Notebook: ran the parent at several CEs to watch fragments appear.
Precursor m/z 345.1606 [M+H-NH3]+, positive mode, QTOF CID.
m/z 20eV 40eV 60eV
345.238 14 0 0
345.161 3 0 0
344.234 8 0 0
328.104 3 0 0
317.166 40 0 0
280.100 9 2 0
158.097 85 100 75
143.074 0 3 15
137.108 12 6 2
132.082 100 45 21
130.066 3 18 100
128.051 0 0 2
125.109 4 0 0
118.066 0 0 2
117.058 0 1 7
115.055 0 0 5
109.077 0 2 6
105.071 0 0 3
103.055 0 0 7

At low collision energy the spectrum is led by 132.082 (C9H10N+); at high energy, 130.066 (C9H8N+) takes over.
fragments	317.166 C21H21N2O+, 158.097 C11H12N+, 143.074 C10H9N+, 132.082 C9H10N+, 130.066 C9H8N+
formula	C22H23N3O2
name	(3S)-2-[2-(1-ethyl-1H-indol-3-yl)acetyl]-1,2,3,4-tetrahydroisoquinoline-3-carboxamide
smiles	CCn1cc(CC(=O)N2Cc3ccccc3CC2C(N)=O)c2ccccc21
